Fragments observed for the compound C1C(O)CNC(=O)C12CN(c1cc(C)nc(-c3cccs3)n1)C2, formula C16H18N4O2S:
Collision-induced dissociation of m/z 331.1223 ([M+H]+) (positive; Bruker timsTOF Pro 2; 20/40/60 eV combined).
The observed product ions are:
331.123: 999
206.062: 73
204.060: 722
192.060: 27
177.033: 24
175.033: 273
134.006: 88
110.006: 172
Ion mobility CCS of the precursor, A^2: 180.3
